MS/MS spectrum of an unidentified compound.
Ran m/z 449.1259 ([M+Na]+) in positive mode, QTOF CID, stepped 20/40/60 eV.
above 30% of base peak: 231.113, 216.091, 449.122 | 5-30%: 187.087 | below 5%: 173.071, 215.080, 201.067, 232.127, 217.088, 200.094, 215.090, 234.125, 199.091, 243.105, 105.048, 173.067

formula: C21H22N4O4S
smiles: COc1cc(OC)cc(C(NS(=O)(=O)Cc2ccc(C#N)cc2)c2nccn2C)c1
